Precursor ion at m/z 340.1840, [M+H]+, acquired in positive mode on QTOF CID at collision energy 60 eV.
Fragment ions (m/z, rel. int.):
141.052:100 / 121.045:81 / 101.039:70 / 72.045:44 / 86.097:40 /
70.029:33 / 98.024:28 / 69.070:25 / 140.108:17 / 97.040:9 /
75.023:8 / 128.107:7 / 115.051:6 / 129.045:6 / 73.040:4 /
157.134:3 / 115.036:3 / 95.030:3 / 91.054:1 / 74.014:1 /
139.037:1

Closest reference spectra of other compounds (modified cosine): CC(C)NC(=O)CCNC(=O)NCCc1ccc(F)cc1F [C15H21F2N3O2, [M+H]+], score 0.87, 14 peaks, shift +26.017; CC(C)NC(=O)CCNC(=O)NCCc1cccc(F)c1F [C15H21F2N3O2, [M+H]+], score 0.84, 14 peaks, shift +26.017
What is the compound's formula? C17H23F2N3O2
Proposed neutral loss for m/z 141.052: C9H17N3O2
What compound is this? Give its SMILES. O=C(CCNC(=O)NCCc1cc(F)cc(F)c1)NC1CCCC1
